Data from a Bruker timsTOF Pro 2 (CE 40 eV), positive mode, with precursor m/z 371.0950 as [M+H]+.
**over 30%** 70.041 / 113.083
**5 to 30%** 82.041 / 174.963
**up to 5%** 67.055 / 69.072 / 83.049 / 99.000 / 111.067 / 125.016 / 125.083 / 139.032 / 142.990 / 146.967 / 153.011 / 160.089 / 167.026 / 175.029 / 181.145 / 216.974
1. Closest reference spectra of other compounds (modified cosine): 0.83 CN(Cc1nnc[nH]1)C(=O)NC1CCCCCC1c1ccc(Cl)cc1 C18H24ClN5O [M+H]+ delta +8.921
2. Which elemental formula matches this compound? C15H19ClN4O3S
3. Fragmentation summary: 174.963 C6H4ClO2S+, 113.083 C4H9N4+, 111.067 C4H7N4+, 82.041 C3H4N3+, 70.041 C2H4N3+
4. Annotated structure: CN(Cc1nnc[nH]1)S(=O)(=O)c1cc(Cl)ccc1OCCC1CC1
